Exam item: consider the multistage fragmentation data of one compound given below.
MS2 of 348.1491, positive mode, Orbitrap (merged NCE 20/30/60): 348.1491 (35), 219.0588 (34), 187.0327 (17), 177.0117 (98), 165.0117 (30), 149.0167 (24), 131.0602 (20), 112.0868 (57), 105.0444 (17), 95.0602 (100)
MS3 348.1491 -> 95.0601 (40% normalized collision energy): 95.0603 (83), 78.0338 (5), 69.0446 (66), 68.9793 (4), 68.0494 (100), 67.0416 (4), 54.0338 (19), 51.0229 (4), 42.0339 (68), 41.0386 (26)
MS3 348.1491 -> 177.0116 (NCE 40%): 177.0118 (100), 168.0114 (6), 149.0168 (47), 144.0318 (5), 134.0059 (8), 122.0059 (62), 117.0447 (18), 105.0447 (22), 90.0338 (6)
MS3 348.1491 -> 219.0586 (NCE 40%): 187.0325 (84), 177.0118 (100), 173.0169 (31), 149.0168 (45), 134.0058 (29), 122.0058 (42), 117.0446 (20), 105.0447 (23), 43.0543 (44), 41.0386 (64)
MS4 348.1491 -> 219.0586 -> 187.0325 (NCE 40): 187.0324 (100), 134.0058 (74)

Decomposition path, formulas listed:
C16H22N5O2S+ -(C11H15N3O2S)-> C5H7N2+
C16H22N5O2S+ -(C8H17N3O)-> C8H5N2OS+
C16H22N5O2S+ -(C5H11N3O)-> C11H11N2OS+ -(CH4O)-> C10H7N2S+
{"adduct": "[M+H]+", "formula": "C16H21N5O2S", "smiles": "CCCCNc1cc(C#N)ccc1S(=O)(=O)NCCc1cn[nH]c1"}
